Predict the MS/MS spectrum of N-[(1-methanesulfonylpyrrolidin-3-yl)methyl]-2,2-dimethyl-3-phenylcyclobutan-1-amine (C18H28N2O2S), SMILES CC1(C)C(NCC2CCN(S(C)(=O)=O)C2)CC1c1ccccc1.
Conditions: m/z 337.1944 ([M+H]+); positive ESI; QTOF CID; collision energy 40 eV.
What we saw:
91.0549:9[C7H7+] 115.0552:8[C9H7+] 117.0704:100[C9H9+] 129.0702:2[C10H9+] 130.0781:2[C10H10+] 131.0862:10[C10H11+] 159.1170:9[C12H15+] 162.0591:4[C6H12NO2S+]
CCS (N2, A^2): 181.3
